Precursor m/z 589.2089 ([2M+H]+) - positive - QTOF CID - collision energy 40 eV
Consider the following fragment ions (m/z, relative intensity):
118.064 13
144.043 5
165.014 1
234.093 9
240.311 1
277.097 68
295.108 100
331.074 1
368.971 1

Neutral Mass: 294.1004
Precursor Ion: C34H29N4O6+
Fragments: 295.108 C17H15N2O3+; 277.097 C17H13N2O2+; 118.064 C8H8N+
Formula: C17H14N2O3
Rdbe: 12
Groups: carboxylic acid, amide, benzene ring, indole
Smiles: O=C(O)c1cccc(CNC(=O)c2ccc3[nH]ccc3c2)c1
